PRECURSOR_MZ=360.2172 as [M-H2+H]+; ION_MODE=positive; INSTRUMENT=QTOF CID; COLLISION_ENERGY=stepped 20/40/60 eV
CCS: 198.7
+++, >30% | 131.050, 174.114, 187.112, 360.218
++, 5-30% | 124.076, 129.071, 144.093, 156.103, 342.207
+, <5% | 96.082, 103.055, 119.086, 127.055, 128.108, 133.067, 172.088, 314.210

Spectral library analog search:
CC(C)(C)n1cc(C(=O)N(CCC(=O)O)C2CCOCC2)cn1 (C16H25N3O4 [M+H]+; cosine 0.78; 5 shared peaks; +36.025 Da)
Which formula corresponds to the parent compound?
C21H31NO4
Give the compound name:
1-[3-(4-tert-butylphenyl)propanoyl]-3-(methoxymethyl)piperidine-3-carboxylic acid
Putative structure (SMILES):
CC(C)(C)c1ccc(CCC(=O)N2CCCC(COC)(C(=O)O)C2)cc1
